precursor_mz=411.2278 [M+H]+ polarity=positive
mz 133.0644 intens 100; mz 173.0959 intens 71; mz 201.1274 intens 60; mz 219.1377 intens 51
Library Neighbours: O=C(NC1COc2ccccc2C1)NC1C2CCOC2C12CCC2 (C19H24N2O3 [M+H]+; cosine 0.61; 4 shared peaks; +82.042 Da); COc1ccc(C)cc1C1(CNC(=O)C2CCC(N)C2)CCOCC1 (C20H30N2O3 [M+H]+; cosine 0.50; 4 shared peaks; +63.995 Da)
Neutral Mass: 410.2206
Formula: C24H30N2O4
Precursor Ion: C24H31N2O4+
Fragments: 219.1377 C14H19O2+, 201.1274 C14H17O+, 173.0959 C12H13O+, 133.0644 C9H9O+
Groups: phenol; urea; benzene ring
Smiles: CCOc1ccc(C2(CNC(=O)NC3CCc4c(O)cccc43)CCOCC2)cc1
Instrument: Orbitrap ID-X
Collision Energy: NCE 30
